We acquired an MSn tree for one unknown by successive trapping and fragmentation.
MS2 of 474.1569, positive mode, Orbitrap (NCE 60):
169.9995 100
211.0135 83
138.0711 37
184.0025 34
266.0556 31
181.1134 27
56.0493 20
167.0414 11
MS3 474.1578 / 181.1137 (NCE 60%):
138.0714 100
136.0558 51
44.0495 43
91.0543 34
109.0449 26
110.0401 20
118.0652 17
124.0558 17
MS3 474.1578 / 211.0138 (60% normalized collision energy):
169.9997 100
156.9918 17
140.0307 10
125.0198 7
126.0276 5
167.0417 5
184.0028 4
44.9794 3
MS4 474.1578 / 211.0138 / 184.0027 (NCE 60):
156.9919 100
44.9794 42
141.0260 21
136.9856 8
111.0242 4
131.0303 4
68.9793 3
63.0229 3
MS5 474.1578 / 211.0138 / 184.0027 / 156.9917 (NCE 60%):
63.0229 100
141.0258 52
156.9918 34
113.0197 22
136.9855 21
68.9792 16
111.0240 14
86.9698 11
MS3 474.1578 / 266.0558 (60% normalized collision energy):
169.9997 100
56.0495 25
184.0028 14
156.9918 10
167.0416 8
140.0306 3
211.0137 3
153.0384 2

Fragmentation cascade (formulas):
C23H23F3N5OS+, minus C13H9F2N3OS gives C10H14FN2+
C23H23F3N5OS+, minus C11H13FN2O gives C12H10F2N3S+
1. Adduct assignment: [M+H]+
2. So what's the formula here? C23H22F3N5OS
3. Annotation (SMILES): CCc1nc2sc(C(c3ccc(F)c(F)c3)N3CCN(c4ccc(F)cc4)CC3)c(O)n2n1
